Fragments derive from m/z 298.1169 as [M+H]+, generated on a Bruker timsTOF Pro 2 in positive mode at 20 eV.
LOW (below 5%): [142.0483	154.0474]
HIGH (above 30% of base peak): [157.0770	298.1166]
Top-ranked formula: C14H14F3N3O. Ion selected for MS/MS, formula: C14H15F3N3O+. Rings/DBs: 8. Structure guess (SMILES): CN(Cc1nc(-c2ccccc2)c[nH]1)C(=O)CC(F)(F)F.
